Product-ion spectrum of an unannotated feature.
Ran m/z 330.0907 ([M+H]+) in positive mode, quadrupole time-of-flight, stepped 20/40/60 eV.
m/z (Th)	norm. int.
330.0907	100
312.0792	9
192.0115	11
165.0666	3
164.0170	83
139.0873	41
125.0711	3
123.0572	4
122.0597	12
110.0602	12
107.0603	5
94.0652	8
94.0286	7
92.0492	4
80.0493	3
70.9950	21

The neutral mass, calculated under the [M+H]+ assumption, is 330.0907 - 1.0073 = 329.0834 Da.
Even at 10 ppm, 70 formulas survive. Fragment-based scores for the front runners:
C16H15N3O3S 0.0 ppm, 98%
C9H15N9OS2 -2.0 ppm, 100%
C11H16ClN7OS +2.6 ppm, 100%
C10H16N7O2PS +3.2 ppm, 100%
The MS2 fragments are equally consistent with C16H15N3O3S and with C9H15N9OS2; C16H15N3O3S is the formula (0.0 ppm, RDBE 11).
Top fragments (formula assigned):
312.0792 C16H14N3O2S+, loss of water (H2O)
192.0115 C9H6NO2S+, loss of C7H10N2O
164.0170 C8H6NOS+, loss of C8H10N2O2
139.0873 C7H11N2O+, loss of C9H5NO2S
122.0597 C7H8NO+, loss of C9H8N2O2S
110.0602 C6H8NO+, loss of C10H8N2O2S
94.0652 C6H8N+, loss of C10H8N2O3S
Annotated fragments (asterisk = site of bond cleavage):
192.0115 *C(=O)Cc1csc(-c2ccoc2)n1
164.0170 *Cc1csc(-c2ccoc2)n1
139.0873 *NCc1ccnc(OC)c1
122.0597 *Cc1ccnc(OC)c1
The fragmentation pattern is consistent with COc1cc(CNC(=O)Cc2csc(-c3ccoc3)n2)ccn1, formula C16H15N3O3S.
